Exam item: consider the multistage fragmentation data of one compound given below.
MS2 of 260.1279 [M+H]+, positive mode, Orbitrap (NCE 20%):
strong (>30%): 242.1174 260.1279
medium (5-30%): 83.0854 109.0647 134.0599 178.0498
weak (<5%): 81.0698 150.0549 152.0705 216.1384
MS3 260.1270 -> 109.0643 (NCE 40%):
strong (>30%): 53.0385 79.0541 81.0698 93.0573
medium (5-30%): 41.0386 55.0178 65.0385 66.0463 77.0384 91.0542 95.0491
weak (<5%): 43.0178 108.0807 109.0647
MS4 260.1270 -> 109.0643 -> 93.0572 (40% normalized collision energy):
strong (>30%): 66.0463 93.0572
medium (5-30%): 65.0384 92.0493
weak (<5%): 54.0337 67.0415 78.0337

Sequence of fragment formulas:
C15H18NO3+ -(C8H9NO2)-> C7H9O+
FORMULA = C15H17NO3
SMILES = Cc1ccc(NC(=O)C2C3CCCC32)cc1C(=O)O
